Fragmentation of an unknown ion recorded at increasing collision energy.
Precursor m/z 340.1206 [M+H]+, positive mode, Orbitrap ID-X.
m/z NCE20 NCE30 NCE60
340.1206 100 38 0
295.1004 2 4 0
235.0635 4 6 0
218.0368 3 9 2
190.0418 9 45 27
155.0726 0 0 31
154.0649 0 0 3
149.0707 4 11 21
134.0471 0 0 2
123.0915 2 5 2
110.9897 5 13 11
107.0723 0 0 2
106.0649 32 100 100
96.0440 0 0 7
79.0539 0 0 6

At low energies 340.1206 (C19H19ClN3O+) dominates the spectrum; 106.0649 (C7H8N+) does so at high energies.
{"fragments": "190.0418 C11H9ClN+, 155.0726 C11H9N+, 149.0707 C8H9N2O+, 106.0649 C7H8N+", "formula": "C19H18ClN3O", "smiles": "CC(NC(=O)Cc1cccn1-c1cccc(Cl)c1)c1cccnc1"}
